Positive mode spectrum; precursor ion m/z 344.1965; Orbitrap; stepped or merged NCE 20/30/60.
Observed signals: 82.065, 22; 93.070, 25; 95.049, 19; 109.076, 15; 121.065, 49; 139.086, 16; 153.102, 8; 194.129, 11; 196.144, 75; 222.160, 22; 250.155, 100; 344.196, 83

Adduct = [M+H]+
Precursor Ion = C19H26N3O3+
Fragments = 250.155 C13H20N3O2+; 196.144 C10H18N3O+; 121.065 C8H9O+; 93.070 C7H9+; 82.065 C5H8N+
Formula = C19H25N3O3
Groups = amide, benzene ring, piperidine
Smiles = CC(C)c1nnc(C2CCN(C(=O)C(C)Oc3ccccc3)CC2)o1
